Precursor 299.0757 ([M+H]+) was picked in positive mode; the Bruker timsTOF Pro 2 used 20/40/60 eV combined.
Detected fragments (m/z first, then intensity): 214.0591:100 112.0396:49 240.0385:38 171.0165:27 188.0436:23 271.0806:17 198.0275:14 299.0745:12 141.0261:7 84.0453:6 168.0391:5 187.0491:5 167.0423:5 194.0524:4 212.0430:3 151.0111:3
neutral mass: 298.0678
precursor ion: C12H10F3N4O2+
fragments: 240.0385 C10H5F3N3O+; 214.0591 C9H7F3N3+; 188.0436 C7H5F3N3+; 171.0165 C7H2F3N2+; 112.0396 C5H6NO2+
formula: C12H9F3N4O2
rdbe: 9
groups: imide, nitrile, pyridine, trifluoromethyl
smiles: CN1C(=O)CC(Nc2ccc(C(F)(F)F)c(C#N)n2)C1=O
